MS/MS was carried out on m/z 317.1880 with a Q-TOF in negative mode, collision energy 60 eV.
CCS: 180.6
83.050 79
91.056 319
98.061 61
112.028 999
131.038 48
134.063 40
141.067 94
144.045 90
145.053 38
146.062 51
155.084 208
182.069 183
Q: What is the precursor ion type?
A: [M-H]-
Q: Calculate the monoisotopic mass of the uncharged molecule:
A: 318.1943
Q: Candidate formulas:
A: C18H26N2O3 (+2.9 ppm), C18H26F4 (-5.6 ppm), C13H27ClN6O (+5.6 ppm), C18H29ClF2 (+8.5 ppm); 18 CHNOPSFCl formulas within 10 ppm
Q: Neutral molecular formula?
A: C18H26N2O3
Q: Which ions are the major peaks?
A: 182.069 C8H10N2O3-; 155.084 C7H11N2O2-; 91.056 C7H7-
Q: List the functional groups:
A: amide, alcohol, benzene ring
Q: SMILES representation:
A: Cc1ccccc1C(=O)NC(C(=O)NCC(O)C1CC1)C(C)C
